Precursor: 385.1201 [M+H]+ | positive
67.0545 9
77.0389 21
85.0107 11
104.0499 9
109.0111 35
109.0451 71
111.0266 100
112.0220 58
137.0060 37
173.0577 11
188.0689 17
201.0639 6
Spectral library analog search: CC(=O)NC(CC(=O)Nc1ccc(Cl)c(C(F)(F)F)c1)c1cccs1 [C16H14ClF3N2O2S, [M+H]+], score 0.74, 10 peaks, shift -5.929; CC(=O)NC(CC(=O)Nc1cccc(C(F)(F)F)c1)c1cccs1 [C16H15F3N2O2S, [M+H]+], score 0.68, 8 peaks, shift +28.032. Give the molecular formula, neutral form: C18H19F3N2O2S. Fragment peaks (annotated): 188.0689 C9H9F3N+; 173.0577 C9H8F3+; 137.0060 C7H5OS+; 112.0220 C5H6NS+; 111.0266 C6H7S+; 109.0111 C6H5S+; 85.0107 C4H5S+; 77.0389 C6H5+. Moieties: amide, benzene ring, thiophene, trifluoromethyl. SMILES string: C(C(=O)Nc1cccc(CCC(F)(F)F)c1)C(NC(C)=O)c1cccs1. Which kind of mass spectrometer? Bruker timsTOF Pro 2. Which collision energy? 60 eV. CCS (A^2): 183.6.
